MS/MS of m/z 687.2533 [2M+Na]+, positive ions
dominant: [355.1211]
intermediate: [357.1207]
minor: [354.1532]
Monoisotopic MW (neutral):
332.1307
What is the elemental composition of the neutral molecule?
C16H20N4O2S
MS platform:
Bruker timsTOF Pro 2
Which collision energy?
60 eV
Collision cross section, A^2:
245.6
